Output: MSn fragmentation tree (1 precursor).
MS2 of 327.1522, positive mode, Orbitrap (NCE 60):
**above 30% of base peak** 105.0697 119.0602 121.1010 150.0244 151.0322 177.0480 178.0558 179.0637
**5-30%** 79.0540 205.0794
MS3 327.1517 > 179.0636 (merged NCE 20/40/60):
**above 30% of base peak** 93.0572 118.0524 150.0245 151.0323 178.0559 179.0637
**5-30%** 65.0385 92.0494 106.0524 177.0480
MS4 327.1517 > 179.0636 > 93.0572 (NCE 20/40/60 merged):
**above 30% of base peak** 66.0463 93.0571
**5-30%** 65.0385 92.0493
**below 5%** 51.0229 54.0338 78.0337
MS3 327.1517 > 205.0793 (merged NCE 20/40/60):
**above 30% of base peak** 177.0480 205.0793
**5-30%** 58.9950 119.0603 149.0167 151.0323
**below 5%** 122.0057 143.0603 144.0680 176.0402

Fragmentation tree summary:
C19H23N2OS+ -(C10H12O)-> C9H11N2S+
C19H23N2OS+ -(C8H10O)-> C11H13N2S+
Selected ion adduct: [M+H]+
Composition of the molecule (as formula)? C19H22N2OS
Connectivity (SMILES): CCn1c(SCCOc2ccc(C)c(C)c2)nc2ccccc21
